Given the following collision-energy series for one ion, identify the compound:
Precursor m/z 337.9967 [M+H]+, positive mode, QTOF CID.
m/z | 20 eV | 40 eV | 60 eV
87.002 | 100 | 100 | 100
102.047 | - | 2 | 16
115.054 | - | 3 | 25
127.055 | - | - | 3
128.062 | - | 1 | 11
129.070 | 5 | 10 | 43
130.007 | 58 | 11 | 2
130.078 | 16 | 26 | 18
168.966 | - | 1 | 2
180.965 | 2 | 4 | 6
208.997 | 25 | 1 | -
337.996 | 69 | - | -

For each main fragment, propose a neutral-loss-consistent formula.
208.997 C10H10Br+, 130.078 C10H10+, 130.007 C3H4N3OS+, 129.070 C10H9+, 128.062 C10H8+, 87.002 C2H3N2S+
Which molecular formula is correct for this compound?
C13H12BrN3OS
Putative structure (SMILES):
O=C(NC1(c2cccc(Br)c2)CCC1)c1cnns1
